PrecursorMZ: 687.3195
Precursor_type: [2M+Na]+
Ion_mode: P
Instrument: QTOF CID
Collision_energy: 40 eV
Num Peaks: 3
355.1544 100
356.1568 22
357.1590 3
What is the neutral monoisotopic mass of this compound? 332.1649
Top-ranked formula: C17H21FN4O2
